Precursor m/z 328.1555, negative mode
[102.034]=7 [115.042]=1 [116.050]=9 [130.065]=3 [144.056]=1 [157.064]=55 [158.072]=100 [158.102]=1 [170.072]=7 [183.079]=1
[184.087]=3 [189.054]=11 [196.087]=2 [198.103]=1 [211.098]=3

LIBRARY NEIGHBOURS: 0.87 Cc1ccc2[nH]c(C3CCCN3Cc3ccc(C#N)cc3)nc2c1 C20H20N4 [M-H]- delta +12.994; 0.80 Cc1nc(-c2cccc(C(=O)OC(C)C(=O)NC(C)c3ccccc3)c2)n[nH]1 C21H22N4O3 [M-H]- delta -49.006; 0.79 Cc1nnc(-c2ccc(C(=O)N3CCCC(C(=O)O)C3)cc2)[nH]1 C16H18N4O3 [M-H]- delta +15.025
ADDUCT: [M-H]-
NEUTRAL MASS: 329.1640
FORMULA: C20H19N5
PRECURSOR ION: C20H18N5-
GROUPS: tertiary amine; nitrile; benzene ring; pyrrolidine
SMILES: N#Cc1ccc(CN2CCCC2c2nc(-c3ccccc3)n[nH]2)cc1
INSTRUMENT: Orbitrap ID-X
COLLISION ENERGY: NCE 60
